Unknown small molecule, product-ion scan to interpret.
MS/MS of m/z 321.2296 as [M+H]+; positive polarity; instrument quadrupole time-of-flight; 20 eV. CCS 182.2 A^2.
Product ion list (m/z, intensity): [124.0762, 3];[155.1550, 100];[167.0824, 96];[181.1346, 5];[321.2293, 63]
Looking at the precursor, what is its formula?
C17H29N4O2+
Which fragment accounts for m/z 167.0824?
C8H11N2O2+
The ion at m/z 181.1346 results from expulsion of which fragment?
C7H12N2O
Deduce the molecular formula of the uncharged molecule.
C17H28N4O2
Double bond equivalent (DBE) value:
6
Resolved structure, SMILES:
Cc1nc(CCNC(=O)N2CCC3(CCCN(C)C3)C2)c(C)o1
